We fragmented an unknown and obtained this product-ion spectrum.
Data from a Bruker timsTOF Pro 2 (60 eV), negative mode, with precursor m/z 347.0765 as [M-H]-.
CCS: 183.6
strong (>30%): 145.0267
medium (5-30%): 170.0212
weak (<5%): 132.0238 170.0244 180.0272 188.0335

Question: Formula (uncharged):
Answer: C16H11F3N4O2
Question: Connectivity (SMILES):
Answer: O=C(NCc1nc(-c2ccccn2)no1)c1ccc(C(F)(F)F)cc1
